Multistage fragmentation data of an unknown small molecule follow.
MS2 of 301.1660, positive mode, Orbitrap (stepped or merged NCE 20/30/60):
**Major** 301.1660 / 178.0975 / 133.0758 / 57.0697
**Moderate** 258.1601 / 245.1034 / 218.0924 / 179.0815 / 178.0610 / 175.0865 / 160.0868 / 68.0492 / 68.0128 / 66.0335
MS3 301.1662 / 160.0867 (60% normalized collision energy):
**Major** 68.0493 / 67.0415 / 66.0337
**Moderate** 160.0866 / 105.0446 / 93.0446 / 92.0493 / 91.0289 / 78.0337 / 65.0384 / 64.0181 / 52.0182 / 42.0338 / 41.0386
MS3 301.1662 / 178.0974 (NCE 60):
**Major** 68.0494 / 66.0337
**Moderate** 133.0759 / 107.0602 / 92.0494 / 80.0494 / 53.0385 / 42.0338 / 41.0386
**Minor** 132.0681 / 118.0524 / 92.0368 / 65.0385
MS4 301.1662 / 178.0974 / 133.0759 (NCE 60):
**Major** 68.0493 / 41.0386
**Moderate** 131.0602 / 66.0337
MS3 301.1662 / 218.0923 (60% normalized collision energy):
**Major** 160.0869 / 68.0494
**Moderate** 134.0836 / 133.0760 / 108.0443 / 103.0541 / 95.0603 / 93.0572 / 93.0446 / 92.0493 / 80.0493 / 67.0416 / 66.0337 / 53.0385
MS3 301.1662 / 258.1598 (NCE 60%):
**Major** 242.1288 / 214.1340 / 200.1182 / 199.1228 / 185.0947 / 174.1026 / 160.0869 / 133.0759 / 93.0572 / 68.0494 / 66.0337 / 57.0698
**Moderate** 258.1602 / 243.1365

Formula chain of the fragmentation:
C16H21N4O2+, minus C7H11NO2 gives C9H10N3+
C16H21N4O2+, minus C7H9NO gives C9H12N3O+, minus CH3NO gives C8H9N2+
C16H21N4O2+, minus CHNO gives C15H20N3O+
Question: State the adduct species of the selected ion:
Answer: [M+H]+
Question: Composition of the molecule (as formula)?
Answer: C16H20N4O2
Question: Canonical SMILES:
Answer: Cc1cc(C(=O)Nc2cc(C(C)(C)C)no2)nc(C2CC2)n1
